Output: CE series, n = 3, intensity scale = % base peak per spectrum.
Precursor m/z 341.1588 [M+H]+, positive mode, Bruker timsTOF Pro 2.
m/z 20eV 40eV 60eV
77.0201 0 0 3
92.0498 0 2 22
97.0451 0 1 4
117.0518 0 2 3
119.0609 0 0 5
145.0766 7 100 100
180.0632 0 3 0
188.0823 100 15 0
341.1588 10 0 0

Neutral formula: C16H19F3N4O
Which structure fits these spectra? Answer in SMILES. c1cccc2[nH]c(C(C)NC(=O)N3CCCC(C(F)(F)F)C3)nc12
Known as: N-[1-(1H-1,3-benzodiazol-2-yl)ethyl]-3-(trifluoromethyl)piperidine-1-carboxamide
